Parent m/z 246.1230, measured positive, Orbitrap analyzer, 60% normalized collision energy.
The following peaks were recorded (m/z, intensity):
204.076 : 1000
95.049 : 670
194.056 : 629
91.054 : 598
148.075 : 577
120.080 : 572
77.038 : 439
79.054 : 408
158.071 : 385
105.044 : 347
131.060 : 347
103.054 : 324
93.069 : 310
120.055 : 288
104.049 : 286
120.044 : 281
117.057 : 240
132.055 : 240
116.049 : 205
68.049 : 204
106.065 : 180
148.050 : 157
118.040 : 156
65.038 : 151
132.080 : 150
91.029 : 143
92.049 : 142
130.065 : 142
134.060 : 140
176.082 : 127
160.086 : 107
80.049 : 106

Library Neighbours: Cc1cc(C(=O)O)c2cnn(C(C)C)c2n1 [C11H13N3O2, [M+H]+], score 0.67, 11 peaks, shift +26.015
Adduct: [M+H]+
Candidate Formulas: C8H16ClN7 (+0.6 ppm), C8H15F4N3O (+2.4 ppm), C13H15N3O2 (-2.9 ppm), C5H17ClFN7O (-4.0 ppm); 5 CHNOPSFCl formulas within 5 ppm
Formula: C13H15N3O2
Fragments: 204.076 C10H10N3O2+, 158.071 C9H8N3+, 120.055 C6H6N3+
Groups: carboxylic acid; pyridine; pyrazole
Smiles: c1(C(=O)O)cc(C2CC2)nc2c1cnn2C(C)C
